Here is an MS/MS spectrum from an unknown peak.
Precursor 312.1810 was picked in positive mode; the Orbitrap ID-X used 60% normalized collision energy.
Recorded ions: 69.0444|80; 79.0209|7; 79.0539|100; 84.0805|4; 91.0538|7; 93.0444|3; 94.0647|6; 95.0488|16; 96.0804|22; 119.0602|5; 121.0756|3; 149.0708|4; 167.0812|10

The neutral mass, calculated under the [M+H-H2O]+ assumption, is 312.1810 + 17.0033 = 329.1843 Da.
Searched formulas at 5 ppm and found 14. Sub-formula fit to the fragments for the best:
C12H23F4N5O +1.3 ppm, 80%
C17H31NOS2 -1.3 ppm, 52%
C16H27NO6 +1.4 ppm, 58%
C17H23N5O2 -2.7 ppm, 94%
m/z 95.0488 -> C6H7O+ (from C17H23N5O2); no match within C12H23F4N5O.
Of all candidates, C17H23N5O2 explains the product ions best (-2.7 ppm, RDBE 9).
So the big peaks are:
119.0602 C7H7N2+, loss of C10H15N3O
96.0804 C6H10N+, loss of C11H12N4O
95.0488 C6H7O+, loss of C11H15N5
94.0647 C6H8N+, loss of C11H14N4O
84.0805 C5H10N+, loss of C12H12N4O
79.0539 C6H7+, loss of C11H15N5O
69.0444 C3H5N2+, loss of C14H17N3O
Output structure O=C(NC1CC(Cn2cccn2)CC1O)c1[nH]ncc1C1CCC1, formula C17H23N5O2.
